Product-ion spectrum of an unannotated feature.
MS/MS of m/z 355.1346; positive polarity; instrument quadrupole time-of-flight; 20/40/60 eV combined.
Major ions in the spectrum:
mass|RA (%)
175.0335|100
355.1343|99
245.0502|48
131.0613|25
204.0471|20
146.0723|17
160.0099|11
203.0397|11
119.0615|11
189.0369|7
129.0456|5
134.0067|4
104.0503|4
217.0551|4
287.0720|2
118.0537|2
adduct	[M+H]+
formula	C17H18N6OS
smiles	Cn1c2ccccc2n2c(SCc3nc(C4CCCC4)no3)nnc12
